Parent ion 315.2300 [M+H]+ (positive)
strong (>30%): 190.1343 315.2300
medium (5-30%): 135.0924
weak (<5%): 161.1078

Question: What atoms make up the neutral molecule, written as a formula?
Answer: C17H26N6
Question: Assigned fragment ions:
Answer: 190.1343 C11H16N3+; 161.1078 C10H13N2+; 135.0924 C8H11N2+
Question: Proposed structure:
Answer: CCCn1c(C)nnc1CN1CCN(c2cc(C)ccn2)CC1
Question: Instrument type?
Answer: Bruker timsTOF Pro 2
Question: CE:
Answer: 20 eV
Question: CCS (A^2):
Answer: 176.4
